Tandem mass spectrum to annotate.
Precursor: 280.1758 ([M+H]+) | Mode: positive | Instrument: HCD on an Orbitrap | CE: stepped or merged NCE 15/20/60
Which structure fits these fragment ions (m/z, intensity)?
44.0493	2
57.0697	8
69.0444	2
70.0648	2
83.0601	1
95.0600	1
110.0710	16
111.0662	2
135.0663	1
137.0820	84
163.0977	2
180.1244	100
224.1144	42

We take [M+H]+, so the intact neutral weighs 280.1758 - 1.0073 = 279.1685 Da.
5 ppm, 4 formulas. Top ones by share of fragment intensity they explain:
C8H22ClN9 -0.5 ppm, 6%
C12H25NO6 +1.2 ppm, 4%
C13H29NOS2 -1.9 ppm, 20%
C13H21N5O2 -3.6 ppm, 100%
The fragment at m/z 180.1244 argues against C13H29NOS2, since only C13H21N5O2 gives a fit, namely C8H14N5+.
Record: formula C13H21N5O2; mass accuracy -3.6 ppm; RDBE 6; chosen by fragment support.
Explained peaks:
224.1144 C9H14N5O2+, loss of butene (C4H8)
180.1244 C8H14N5+, loss of C5H8O2 (Boc group as isobutene + CO2)
137.0820 C6H9N4+, loss of C7H13NO2
57.0697 C4H9+, loss of C9H13N5O2; butyl cation
Observed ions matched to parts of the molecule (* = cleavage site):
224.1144 *OC(=O)N1CCN(c2ncc(N)cn2)CC1
180.1244 *N1CCN(c2ncc(N)cn2)CC1
57.0697 *C(C)(C)C
Record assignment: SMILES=Nc1cnc(N2CCN(C(=O)OC(C)(C)C)CC2)nc1; formula=C13H21N5O2
